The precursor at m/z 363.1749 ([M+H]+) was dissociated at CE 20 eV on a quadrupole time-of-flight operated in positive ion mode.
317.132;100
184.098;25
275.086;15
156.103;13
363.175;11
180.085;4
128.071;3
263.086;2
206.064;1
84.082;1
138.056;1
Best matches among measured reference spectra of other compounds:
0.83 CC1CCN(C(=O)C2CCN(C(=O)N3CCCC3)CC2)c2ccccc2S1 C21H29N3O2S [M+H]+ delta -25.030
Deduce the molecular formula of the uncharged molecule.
C19H26N2O3S
Which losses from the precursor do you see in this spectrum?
C2H6O (ethanol) to 317.132
Can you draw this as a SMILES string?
C1(C(=O)N2CCC(C)Sc3ccccc32)CCN(C(=O)OCC)CC1
